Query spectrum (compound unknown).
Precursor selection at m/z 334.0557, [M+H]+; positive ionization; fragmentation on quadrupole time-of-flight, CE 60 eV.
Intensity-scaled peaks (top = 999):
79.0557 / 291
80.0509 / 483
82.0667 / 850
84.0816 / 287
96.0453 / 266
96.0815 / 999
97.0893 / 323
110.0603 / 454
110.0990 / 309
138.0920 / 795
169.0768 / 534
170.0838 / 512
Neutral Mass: 333.0477
Precursor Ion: C15H17BrN3O+
Fragments: 138.0920 C8H12NO+, 110.0603 C6H8NO+, 96.0815 C6H10N+, 82.0667 C5H8N+, 80.0509 C5H6N+
Diagnostic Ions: 84.0816 = tetrahydropyridinium (piperidine type)
Formula: C15H16BrN3O
Rdbe: 9
Groups: lactam; aniline nitrogen; nitrile; benzene ring; piperidine; aryl bromide
Smiles: N#Cc1cc(Br)ccc1NC1CC(=O)N2CCCCC12
Name: 5-bromo-2-[(3-oxo-octahydroindolizin-1-yl)amino]benzonitrile
